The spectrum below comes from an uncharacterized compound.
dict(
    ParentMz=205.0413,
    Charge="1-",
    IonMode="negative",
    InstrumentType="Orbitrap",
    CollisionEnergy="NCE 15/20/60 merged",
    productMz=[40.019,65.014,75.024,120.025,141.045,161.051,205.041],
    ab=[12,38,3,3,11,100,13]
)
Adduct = [M-H]-
Formula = C10H7FN2O2
Smiles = O=C(O)c1cc(-c2ccccc2F)n[nH]1
